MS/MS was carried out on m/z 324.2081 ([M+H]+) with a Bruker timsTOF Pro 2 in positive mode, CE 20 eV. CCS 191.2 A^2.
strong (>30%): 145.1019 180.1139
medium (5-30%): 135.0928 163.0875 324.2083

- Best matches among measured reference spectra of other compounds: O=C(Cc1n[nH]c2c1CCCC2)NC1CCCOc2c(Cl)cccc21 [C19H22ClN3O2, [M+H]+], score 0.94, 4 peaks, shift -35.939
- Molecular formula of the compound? C20H25N3O
- Formula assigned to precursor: C20H26N3O+
- 2D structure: CC1(C)CC(NC(=O)Cc2n[nH]c3c2CCCC3)c2ccccc21
